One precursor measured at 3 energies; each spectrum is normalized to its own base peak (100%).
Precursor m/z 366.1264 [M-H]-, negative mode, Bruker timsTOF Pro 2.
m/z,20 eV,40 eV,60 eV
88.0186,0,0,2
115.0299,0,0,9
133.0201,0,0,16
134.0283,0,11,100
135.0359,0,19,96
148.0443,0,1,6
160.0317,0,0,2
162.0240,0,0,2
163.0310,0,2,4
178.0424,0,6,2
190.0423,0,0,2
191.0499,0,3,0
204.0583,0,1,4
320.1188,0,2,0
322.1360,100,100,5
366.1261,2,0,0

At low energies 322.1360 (C19H17FN3O-) dominates the spectrum; 134.0283 (C7H3FN2-) does so at high energies.
{"formula": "C20H18FN3O3", "smiles": "O=C(c1cc(F)cc2[nH]cnc12)N1CCC(C(=O)O)(c2ccccc2)CC1"}
